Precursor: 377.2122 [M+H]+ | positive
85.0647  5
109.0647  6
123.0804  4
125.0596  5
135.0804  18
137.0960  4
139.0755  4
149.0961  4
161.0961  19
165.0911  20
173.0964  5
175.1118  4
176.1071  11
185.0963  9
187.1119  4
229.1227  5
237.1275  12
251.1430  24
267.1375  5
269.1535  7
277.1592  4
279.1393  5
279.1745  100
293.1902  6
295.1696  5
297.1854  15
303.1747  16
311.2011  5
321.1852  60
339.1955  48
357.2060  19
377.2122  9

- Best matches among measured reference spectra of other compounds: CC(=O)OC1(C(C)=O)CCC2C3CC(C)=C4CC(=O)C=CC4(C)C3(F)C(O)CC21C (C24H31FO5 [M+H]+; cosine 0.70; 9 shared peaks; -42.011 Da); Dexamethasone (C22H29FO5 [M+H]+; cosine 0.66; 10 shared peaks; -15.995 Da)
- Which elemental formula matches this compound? C22H29FO4
- Which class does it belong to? Steroids and steroid derivatives / Pregnane steroids
- What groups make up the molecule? ketone, alcohol, steroid-type tetracycle
- Tentative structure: CC(=O)C1(O)CCC2C3CC(C)C4=CC(=O)C=CC4(C)C3(F)C(O)CC21C
- What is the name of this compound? fluorometholone
- Instrument: Orbitrap ID-X
- Energy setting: NCE 15
